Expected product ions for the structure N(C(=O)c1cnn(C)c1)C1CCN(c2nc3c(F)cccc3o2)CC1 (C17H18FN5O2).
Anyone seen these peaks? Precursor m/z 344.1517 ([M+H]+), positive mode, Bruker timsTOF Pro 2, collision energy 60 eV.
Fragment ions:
| m/z | rel. int. | ion |
|---|---|---|
| 82.0292 | 4 | C4H4NO+ |
| 109.0400 | 100 | C5H5N2O+ |
| 110.0600 | 3 | C6H8NO+ |
| 165.0464 | 14 | C8H6FN2O+ |
| 217.0109 | 2 |  |
Collision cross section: 181.6
